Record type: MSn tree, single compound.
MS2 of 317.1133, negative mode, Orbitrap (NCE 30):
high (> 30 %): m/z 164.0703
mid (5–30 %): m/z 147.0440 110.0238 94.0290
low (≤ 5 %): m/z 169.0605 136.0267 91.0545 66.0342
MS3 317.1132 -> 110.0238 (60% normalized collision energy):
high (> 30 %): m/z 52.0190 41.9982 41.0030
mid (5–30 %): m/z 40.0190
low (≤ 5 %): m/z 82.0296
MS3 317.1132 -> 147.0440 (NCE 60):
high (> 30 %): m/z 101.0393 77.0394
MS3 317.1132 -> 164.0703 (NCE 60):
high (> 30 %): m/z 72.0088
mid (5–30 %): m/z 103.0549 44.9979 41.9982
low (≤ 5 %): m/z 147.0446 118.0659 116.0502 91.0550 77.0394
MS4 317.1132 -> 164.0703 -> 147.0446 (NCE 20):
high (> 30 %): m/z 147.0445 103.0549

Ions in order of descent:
C16H17N2O5- -(C11H13NO3)-> C5H4NO2-
Name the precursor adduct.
[M-H]-
Formula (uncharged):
C16H18N2O5
SMILES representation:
COc1cc(CCC(=O)NC(Cc2ccccc2)C(=O)O)on1
